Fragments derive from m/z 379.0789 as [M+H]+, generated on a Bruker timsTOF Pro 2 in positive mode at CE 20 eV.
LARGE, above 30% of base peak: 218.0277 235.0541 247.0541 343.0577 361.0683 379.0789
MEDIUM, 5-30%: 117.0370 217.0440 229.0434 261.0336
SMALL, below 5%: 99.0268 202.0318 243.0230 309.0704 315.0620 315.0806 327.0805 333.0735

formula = C17H18N2O4S2
rdbe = 10
smiles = O=C(O)c1csc(-c2cccc(CNC(=O)C3(O)CCSCC3)c2)n1
